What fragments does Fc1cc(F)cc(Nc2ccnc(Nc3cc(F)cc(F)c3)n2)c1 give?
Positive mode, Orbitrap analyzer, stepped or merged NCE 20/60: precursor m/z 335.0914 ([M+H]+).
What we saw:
127.0354,4
141.0259,3
154.0463,31
155.0415,7
164.0307,6
179.0417,3
181.0573,58
204.0569,5
206.0526,7 = C10H6F2N3+
318.0651,8 = C16H8F4N3+
335.0913,100 = C16H11F4N4+
